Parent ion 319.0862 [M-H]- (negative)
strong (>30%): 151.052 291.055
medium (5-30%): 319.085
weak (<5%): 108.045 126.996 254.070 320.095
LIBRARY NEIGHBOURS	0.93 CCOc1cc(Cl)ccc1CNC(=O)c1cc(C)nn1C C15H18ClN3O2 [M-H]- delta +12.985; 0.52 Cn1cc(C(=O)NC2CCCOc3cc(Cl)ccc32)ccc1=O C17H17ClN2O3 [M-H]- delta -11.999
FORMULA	C16H17ClN2O3
FRAGMENTS	291.055 C14H12ClN2O3-, 151.052 C7H7N2O2-, 126.996 C6H4ClO-, 108.045 C6H6NO-
SMILES	CCOc1cc(Cl)ccc1CNC(=O)c1ccc(=O)n(C)c1
NAME	N-[(4-chloro-2-ethoxyphenyl)methyl]-1-methyl-6-oxo-1,6-dihydropyridine-3-carboxamide
INSTRUMENT	Bruker timsTOF Pro 2
COLLISION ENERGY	20 eV
CCS	179.8
